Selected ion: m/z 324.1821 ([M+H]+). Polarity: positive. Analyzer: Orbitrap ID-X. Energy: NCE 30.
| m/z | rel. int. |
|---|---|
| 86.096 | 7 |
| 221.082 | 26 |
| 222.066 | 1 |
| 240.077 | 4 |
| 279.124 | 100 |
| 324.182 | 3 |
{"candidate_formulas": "C18H21N5O (+0.7 ppm), C10H22F5N5O (+1.2 ppm), C10H25N7O3S (+2.7 ppm), C15H22FN5O2 (-2.9 ppm), C16H26N3O2P (-4.5 ppm); 11 CHNOPSFCl formulas within 5 ppm", "formula": "C18H21N5O", "precursor_ion": "C18H22N5O+", "fragments": "279.124 C16H15N4O+; 221.082 C13H9N4+; 86.096 C5H12N+", "smiles": "CC(CN(C)C)NC(=O)c1cccc2[nH]c(-c3ccncc3)nc12"}
